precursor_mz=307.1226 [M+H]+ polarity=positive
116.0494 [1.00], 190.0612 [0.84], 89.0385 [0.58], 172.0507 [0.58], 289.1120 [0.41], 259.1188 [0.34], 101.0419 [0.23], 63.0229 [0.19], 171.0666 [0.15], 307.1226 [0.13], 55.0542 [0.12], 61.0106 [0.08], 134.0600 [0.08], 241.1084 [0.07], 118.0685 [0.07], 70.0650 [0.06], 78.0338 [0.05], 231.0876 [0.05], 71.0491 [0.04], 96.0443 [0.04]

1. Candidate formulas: C14H24ClO3P (+0.5 ppm), C14H18N4O2S (+0.9 ppm), C9H21F2N2O5P (-1.0 ppm), C10H21ClF2N2O4 (-1.5 ppm), C13H20ClFN2O3 (+2.2 ppm); 20 CHNOPSFCl formulas within 5 ppm
2. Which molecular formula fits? C14H18N4O2S
3. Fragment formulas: 289.1120 C14H17N4OS+; 259.1188 C13H15N4O2+; 172.0507 C9H6N3O+; 101.0419 C5H9S+; 63.0229 C5H3+
4. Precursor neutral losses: H2O (water) to 289.1120, CH4S (methanethiol) to 259.1188
5. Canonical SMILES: c1(-c2cc(C(=O)NC(CO)CCSC)[nH]n2)ccccn1
6. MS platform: Orbitrap ID-X, MSn scans merged into one pseudo-MS2
7. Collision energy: NCE 20/30/40/60 merged
